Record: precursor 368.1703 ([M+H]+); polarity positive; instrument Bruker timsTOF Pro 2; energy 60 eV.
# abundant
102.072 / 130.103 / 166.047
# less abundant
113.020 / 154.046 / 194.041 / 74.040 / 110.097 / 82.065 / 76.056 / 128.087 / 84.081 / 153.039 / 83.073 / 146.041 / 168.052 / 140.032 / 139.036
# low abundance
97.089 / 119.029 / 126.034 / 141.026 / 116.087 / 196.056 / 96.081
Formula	C17H20F3N5O
Groups	amide, tertiary amine, benzene ring, piperidine, aryl fluoride
Smiles	Cc1c(C(=O)NC2CCCN(CCF)C2)nnn1-c1ccc(F)c(F)c1
Name	1-(3,4-difluorophenyl)-N-[1-(2-fluoroethyl)piperidin-3-yl]-5-methyl-1H-1,2,3-triazole-4-carboxamide
